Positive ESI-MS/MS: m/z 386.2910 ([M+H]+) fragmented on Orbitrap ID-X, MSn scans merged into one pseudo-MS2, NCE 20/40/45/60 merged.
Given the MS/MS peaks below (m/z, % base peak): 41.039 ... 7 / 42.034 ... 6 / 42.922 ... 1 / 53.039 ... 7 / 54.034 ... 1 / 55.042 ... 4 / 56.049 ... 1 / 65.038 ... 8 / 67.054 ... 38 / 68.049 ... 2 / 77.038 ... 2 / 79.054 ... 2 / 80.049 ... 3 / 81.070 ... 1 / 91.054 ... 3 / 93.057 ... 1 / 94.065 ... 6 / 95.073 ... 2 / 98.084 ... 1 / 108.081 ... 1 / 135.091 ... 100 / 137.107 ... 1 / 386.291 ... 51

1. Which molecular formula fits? C22H35N5O
2. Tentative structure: CN1CCN(CC#CCOC2CCN(Cc3c4c(nn3C)CCC4)CC2)CC1
